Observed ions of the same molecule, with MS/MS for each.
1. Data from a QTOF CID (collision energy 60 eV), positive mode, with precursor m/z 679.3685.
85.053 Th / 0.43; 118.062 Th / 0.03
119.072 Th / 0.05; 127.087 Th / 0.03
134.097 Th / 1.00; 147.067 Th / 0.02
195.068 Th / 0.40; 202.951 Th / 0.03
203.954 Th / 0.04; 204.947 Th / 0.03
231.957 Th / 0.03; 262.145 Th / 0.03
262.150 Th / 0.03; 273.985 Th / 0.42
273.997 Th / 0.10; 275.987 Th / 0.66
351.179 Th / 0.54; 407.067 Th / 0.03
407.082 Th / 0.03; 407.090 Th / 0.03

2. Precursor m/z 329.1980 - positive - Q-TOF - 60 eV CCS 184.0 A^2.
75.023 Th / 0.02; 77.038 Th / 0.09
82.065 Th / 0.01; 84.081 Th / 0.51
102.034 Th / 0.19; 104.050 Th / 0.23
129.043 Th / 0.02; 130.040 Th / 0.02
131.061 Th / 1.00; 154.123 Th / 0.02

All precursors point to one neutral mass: 328.1896 from 679.3685 as [2M+Na]+; 328.1907 from 329.1980 as [M+H]+.
1. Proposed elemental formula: C18H24N4O2
2. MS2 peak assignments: from the [2M+Na]+ precursor, 351.179 C18H24N4NaO2+, 195.068 C11H7N4+, 134.097 C9H12N+
3. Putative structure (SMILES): CC(C)C(=O)NC1CCCN(C(=O)CNc2ccc(C#N)cc2)C1
